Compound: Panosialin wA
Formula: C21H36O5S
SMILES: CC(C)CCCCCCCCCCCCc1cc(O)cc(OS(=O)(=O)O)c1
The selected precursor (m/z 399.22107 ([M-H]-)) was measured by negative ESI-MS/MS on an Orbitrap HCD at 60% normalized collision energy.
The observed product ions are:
79.95708 = 40.8, 201.99352 = 100.0,
215.00126 = 24.6, 277.25282 = 10.4,
319.26225 = 33.8, 399.21910 = 32.2
